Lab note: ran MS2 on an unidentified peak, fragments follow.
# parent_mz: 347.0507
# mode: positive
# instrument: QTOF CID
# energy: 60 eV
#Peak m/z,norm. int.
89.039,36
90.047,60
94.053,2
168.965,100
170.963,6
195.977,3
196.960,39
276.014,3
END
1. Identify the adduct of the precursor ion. [M+H]+
2. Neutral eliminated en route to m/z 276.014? C3H5NO
3. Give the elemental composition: C15H15BrN4O
4. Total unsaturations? 10
5. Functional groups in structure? amide, nitrile, benzene ring, pyrazole, aryl bromide
6. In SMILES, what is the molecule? Cc1cccc(C(=O)Nc2cc(C)n(CCC#N)n2)c1Br
